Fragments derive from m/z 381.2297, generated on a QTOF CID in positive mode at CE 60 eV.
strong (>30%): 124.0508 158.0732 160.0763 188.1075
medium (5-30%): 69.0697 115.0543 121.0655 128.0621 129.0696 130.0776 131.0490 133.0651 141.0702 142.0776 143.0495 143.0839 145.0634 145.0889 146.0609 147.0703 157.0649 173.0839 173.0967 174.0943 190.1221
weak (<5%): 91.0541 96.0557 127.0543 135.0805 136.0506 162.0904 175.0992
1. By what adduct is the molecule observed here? [M+H]+
2. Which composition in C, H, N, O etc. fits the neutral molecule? C22H28N4O2
3. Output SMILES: COc1ccc2c(c1)C1(CC1)CN(C(=O)Nc1cc(C)n(C(C)C3CC3)n1)C2
